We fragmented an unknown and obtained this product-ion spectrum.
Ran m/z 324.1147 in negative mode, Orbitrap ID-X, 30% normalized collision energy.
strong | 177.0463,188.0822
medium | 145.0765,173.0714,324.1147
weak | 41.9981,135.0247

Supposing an [M-H]- ion, M works out to 324.1147 + 1.0073 = 325.1220 Da.
Accurate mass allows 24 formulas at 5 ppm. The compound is C18H16FN3O2 (-2.1 ppm, 12 rings plus double bonds).
Interpretation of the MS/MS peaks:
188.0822 C10H10N3O-, loss of C8H5FO
173.0714 C10H9N2O-, loss of C8H6FNO
145.0765 C9H9N2-, loss of C9H6FNO2
Result: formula C18H16FN3O2, SMILES Cc1ccc(C)c(-c2nnc(NC(=O)Cc3ccc(F)cc3)o2)c1
